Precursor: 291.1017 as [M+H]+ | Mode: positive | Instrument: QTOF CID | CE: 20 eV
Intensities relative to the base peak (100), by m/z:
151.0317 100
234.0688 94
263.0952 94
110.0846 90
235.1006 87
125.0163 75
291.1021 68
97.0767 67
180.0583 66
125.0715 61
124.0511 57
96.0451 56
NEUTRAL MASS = 290.0934
FRAGMENTS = 151.0317 C9H8Cl+; 125.0163 C7H6Cl+; 124.0511 C5H6N3O+
DIAGNOSTIC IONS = 125.0163 = chlorobenzyl
FORMULA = C14H15ClN4O
RDBE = 9
NAME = 4-[3-(3-chlorophenyl)azetidine-1-carbonyl]-1,5-dimethyl-1H-1,2,3-triazole
SMILES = O=C(c1nnn(C)c1C)N1CC(c2cccc(Cl)c2)C1
